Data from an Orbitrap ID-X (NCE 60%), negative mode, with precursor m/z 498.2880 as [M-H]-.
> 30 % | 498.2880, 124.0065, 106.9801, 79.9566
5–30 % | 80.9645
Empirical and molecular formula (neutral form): C26H45NO6S
Structure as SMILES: CC(CCC(=O)NCCS(=O)(=O)O)C1CCC2C3C(O)CC4CC(O)CCC4(C)C3CCC12C
